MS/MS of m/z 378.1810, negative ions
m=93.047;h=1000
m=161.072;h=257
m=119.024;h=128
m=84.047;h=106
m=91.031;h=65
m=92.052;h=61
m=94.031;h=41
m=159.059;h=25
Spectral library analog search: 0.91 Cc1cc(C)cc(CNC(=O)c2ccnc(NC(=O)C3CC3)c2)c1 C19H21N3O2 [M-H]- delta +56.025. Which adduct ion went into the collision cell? [M-H]-. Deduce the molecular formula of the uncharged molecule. C22H25N3O3. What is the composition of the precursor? C22H24N3O3-. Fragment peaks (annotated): 161.072 C9H9N2O-; 119.024 C6H3N2O-; 94.031 C5H4NO-; 93.047 C5H5N2-; 92.052 C6H6N-; 91.031 C5H3N2-; 84.047 C4H6NO-. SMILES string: O=C(Nc1cc(C(=O)N2CCC(c3ccccc3)C(CO)C2)ccn1)C1CC1. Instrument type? Bruker timsTOF Pro 2. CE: 60 eV. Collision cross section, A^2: 196.9.
